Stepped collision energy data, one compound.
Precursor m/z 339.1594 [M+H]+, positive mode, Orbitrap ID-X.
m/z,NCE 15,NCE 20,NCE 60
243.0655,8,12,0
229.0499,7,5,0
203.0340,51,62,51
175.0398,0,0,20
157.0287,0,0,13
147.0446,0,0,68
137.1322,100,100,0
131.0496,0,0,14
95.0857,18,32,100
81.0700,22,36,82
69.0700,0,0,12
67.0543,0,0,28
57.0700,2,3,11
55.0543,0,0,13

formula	C21H22O4
name	8-geranyloxypsoralen
smiles	CC(C)=CCCC(C)=CCOc1c2occc2cc2ccc(=O)oc12
